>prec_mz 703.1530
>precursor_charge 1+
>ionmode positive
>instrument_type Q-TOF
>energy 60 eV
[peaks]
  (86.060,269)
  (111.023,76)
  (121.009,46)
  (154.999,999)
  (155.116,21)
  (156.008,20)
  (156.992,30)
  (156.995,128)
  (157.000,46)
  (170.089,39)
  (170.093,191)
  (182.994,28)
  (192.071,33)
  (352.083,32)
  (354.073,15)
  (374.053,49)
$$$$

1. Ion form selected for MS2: [2M+H]+
2. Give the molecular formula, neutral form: C15H17N3O3S2
3. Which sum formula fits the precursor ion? C30H35N6O6S4+
4. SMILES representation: n1c(C)noc1C1CC(O)CN1C(=O)C1SCCc2sccc21
